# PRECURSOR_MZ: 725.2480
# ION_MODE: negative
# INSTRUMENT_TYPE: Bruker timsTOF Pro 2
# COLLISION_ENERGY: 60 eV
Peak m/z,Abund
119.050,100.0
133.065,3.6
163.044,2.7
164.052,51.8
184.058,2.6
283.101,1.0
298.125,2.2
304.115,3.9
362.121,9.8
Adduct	[2M-H]-
Formula	C19H19F2NO4
Fragments	362.121 C19H18F2NO4-, 164.052 C9H7FNO-, 119.050 C8H7O-
Smiles	CC(NC(=O)C(C)c1c(F)cccc1F)c1ccc(OCC(=O)O)cc1
